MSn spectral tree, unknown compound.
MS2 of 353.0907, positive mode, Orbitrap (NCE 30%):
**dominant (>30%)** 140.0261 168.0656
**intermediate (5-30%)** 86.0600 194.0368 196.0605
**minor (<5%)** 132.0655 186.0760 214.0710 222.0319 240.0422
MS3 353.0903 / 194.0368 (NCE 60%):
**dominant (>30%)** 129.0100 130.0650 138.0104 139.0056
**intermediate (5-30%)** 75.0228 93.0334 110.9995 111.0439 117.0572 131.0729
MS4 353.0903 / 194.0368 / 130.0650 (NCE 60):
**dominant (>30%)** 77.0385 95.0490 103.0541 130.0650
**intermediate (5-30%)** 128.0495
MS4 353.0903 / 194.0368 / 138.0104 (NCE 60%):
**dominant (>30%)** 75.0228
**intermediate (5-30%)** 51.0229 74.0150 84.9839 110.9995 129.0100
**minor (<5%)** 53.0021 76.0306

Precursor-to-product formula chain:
C16H18ClN2O5+, minus C6H9NO4 gives C10H9ClNO+, minus CHClO gives C9H8N+
C16H18ClN2O5+, minus C6H9NO4 gives C10H9ClNO+, minus C3H4O gives C7H5ClN+
ADDUCT: [M+H]+
FORMULA: C16H17ClN2O5
SMILES: O=C(NC1(C(=O)O)CCOC1)C1CC(=O)N(c2ccccc2Cl)C1
